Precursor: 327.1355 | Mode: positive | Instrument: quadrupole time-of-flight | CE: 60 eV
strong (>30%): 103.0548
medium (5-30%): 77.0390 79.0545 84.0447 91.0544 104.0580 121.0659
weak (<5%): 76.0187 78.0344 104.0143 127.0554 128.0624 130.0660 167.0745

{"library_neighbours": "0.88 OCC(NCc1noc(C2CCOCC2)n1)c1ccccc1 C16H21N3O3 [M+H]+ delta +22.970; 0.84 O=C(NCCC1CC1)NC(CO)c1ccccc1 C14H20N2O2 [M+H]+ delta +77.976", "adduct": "[M+H]+", "formula": "C18H18N2O4", "smiles": "CC1CN(C(=O)c2ccc(C(=O)O)nc2)CC(c2ccccc2)O1"}
